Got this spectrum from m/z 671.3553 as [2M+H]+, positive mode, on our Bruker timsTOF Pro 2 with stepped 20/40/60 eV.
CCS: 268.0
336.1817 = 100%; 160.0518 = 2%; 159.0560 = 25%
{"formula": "C19H21N5O", "precursor_ion": "C38H43N10O2+", "fragments": "336.1817 C19H22N5O+; 159.0560 C9H7N2O+", "smiles": "Cc1ccnc(N2CCN(C(=O)c3ccc4c(c3)ncn4C)CC2)c1"}
